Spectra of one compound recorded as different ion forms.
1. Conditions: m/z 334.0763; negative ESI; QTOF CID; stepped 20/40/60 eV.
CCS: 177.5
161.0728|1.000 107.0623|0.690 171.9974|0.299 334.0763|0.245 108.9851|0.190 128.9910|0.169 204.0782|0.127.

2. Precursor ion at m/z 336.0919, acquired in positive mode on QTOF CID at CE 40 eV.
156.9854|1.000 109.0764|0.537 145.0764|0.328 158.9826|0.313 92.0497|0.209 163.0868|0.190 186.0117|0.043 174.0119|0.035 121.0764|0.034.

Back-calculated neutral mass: 335.0836 from 334.0763 as [M-H]-; 335.0846 from 336.0919 as [M+H]+.
From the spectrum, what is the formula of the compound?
C16H15ClFN3O2
Major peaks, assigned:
from the [M+H]+ precursor, 163.0868 C9H11N2O+, 156.9854 C7H3ClFO+, 145.0764 C9H9N2+, 109.0764 C6H9N2+, 92.0497 C6H6N+
SMILES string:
Cc1ccc(NC(=O)CCNC(=O)c2ccc(Cl)cc2F)nc1
